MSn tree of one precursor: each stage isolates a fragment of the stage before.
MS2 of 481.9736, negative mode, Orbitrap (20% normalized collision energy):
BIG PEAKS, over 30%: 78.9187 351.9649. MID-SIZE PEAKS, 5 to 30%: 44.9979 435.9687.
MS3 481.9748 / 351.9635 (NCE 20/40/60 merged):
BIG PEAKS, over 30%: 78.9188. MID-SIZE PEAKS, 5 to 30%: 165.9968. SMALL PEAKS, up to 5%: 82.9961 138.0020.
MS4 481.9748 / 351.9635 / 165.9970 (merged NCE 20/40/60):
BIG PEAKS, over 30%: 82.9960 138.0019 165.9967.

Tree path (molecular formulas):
C19H17BrNO5S2-, minus C5H6O2S gives C14H11BrNO3S-, minus C7H7BrO gives C7H4NO2S-
Which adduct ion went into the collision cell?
[M+HCOO]-
Identify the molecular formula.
C18H16BrNO3S2
What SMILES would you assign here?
c1(C(O)(CNC(=O)c2cc(OC)ccc2Br)c2ccsc2)cccs1
